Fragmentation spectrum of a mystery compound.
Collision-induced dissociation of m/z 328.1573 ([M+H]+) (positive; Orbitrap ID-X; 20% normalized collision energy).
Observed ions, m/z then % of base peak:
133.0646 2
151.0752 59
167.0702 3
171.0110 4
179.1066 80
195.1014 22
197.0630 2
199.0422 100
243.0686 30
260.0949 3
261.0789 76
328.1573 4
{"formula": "C16H25NO4S", "smiles": "Cc1cc(OCC)c(S(=O)(=O)NC2CCCC2)cc1OCC"}
